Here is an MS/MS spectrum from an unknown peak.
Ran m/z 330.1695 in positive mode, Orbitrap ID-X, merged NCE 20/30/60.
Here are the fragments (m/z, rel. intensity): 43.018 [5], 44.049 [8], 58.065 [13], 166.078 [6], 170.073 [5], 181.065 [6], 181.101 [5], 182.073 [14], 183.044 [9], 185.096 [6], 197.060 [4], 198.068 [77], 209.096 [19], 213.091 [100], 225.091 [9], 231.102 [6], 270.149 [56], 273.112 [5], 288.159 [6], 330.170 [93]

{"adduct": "[M+H]+", "neutral_losses": "C2H4O2 (acetic acid) to 270.149", "formula": "C19H23NO4", "smiles": "COc1ccc2c3c1OC1CC(OC(C)=O)C=CC31CCN(C)C2", "name": "O-Acetylgalanthamine", "main_genus": "Narcissus"}
